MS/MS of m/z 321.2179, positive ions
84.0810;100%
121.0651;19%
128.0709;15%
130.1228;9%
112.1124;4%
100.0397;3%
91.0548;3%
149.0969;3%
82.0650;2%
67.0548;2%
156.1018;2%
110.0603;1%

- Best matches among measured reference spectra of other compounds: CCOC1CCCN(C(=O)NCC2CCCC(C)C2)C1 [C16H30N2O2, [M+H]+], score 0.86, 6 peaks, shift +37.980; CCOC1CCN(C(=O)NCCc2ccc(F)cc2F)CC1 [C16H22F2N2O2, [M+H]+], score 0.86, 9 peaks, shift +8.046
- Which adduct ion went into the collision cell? [M+H]+
- Formulas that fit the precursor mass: C18H28N2O3 (+2.0 ppm), C18H28F4 (-6.5 ppm), C11H25FN8O2 (+6.8 ppm); 15 CHNOPSFCl formulas within 10 ppm
- Neutral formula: C18H28N2O3
- Key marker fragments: 91.0548 = benzyl/tropylium, 84.0810 = tetrahydropyridinium (piperidine type)
- Degrees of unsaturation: 6
- Annotation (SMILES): CCOC1CCN(C(=O)NC(C)Cc2cccc(OC)c2)CC1
- Instrument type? Bruker timsTOF Pro 2
- Which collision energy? 40 eV
- CCS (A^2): 177.7
